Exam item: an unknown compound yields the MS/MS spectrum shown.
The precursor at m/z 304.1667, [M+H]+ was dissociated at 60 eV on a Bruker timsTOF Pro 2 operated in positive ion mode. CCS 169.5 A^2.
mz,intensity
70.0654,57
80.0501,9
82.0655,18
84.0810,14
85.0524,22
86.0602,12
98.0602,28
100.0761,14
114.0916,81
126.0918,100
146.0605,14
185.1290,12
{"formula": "C16H21N3O3", "smiles": "CC(=O)NCC1CN(C(C)c2nc3ccccc3o2)CCO1"}
